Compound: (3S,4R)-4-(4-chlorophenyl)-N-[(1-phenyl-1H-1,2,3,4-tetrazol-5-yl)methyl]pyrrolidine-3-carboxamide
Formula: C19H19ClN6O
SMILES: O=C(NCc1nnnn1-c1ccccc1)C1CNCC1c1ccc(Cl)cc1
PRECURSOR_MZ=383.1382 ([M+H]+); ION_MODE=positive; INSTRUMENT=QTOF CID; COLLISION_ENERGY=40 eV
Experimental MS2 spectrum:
115.055 5 C9H7+
125.017 9 C7H6Cl+
127.055 13 C10H7+
128.062 21 C10H8+
130.066 6 C9H8N+
131.061 16
139.031 5 C8H8Cl+
144.058 40
145.089 7 C10H11N+
151.032 21 C9H8Cl+
154.042 12 C8H9ClN+
155.074 5 C11H9N+
163.031 43 C10H8Cl+
166.043 13 C9H9ClN+
178.042 6 C10H9ClN+
179.026 100 C10H8ClO+
180.058 22 C10H11ClN+
190.042 10 C11H9ClN+
191.027 10 C11H8ClO+
208.053 71 C11H11ClNO+
Collision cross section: 196.8
